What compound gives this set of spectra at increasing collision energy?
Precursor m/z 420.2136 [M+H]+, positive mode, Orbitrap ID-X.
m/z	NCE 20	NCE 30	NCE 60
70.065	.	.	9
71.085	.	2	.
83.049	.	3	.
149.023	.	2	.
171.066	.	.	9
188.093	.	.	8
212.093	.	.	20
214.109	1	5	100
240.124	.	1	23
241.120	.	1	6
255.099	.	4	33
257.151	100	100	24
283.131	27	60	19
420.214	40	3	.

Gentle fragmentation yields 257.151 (C13H17N6+) as the main ion, while stronger fragmentation makes 214.109 (C11H12N5+) the main ion.
Which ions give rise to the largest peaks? 283.131 C14H15N6O+, 257.151 C13H17N6+, 255.099 C12H11N6O+, 240.124 C13H14N5+, 214.109 C11H12N5+, 212.093 C11H10N5+
Proposed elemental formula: C22H25N7O2
Can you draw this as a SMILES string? CCOc1ccccc1NC(=O)N1CCN(c2ccc(Nc3cccnc3)nn2)CC1
